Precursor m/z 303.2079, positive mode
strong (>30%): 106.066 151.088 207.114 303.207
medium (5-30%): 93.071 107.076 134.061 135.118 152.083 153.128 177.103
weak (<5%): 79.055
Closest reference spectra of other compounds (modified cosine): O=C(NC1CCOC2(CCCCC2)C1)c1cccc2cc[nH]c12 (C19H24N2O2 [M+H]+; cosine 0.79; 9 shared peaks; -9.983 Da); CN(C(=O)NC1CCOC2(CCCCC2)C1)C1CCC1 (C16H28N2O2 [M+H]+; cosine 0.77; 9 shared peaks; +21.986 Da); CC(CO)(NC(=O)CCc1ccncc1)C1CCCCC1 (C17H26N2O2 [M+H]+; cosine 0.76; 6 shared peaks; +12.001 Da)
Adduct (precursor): [M+H]+
Monoisotopic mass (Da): 302.1994
Which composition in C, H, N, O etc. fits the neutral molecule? C18H26N2O2
Substructure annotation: amide, pyridine
Molecular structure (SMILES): CC(C(=O)NC1CCOC2(CCCCC2)C1)c1cccnc1
MS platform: Bruker timsTOF Pro 2
Which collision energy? 20/40/60 eV combined
